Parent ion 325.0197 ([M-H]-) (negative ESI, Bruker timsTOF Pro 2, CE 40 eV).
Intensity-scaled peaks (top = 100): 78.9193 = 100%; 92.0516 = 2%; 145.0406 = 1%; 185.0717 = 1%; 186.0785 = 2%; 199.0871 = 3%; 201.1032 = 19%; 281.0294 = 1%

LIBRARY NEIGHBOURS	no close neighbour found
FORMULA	C13H15BrN2O3
PRECURSOR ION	C13H14BrN2O3-
SMILES	Cc1c(Br)cncc1C(=O)N1CCCCC1C(=O)O
